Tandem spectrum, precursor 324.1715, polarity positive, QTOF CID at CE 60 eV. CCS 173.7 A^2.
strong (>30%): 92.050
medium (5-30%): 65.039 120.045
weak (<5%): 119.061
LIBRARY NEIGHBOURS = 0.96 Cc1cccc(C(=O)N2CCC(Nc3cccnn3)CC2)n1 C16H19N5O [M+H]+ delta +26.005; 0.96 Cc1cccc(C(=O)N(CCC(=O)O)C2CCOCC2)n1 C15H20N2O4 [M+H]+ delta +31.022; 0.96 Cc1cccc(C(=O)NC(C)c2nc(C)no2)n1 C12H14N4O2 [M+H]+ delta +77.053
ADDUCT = [M+H]+
FORMULA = C19H21N3O2
FRAGMENTS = 120.045 C7H6NO+, 119.061 C7H7N2+, 92.050 C6H6N+
GROUPS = amide; benzene ring; pyridine
SMILES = CC(=O)N1CC(C)CN(C(=O)c2cccnc2C)c2ccccc21
NAME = 1-[3-methyl-5-(2-methylpyridine-3-carbonyl)-2,3,4,5-tetrahydro-1H-1,5-benzodiazepin-1-yl]ethan-1-one
